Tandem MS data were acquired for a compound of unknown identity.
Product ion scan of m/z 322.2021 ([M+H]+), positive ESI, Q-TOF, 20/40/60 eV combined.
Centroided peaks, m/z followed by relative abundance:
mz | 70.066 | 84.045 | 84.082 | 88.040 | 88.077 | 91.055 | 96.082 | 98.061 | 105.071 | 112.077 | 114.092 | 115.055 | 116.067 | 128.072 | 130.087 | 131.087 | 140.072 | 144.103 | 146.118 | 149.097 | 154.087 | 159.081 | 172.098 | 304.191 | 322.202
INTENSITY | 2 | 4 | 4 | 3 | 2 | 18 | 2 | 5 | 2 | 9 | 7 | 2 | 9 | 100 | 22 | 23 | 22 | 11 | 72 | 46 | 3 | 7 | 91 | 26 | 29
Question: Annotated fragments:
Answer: 304.191 C18H26NO3+, 172.098 C8H14NO3+, 149.097 C10H13O+, 146.118 C7H16NO2+, 140.072 C7H10NO2+, 131.087 C10H11+, 130.087 C6H12NO2+, 128.072 C6H10NO2+
Question: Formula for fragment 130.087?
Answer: C6H12NO2+
Question: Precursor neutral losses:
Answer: H2O (water) to 304.191
Question: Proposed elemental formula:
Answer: C18H27NO4
Question: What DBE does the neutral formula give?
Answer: 6
Question: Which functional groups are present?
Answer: amide, alcohol, methoxy, benzene ring, morpholine
Question: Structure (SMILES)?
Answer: COCC1CN(C(=O)C(C)(O)C(C)c2ccccc2)CC(C)O1
